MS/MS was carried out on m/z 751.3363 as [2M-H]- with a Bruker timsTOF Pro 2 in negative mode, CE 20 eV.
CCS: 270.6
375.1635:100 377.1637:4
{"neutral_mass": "376.1711", "formula": "C19H22F2N4O2", "precursor_ion": "C38H43F4N8O4-"}
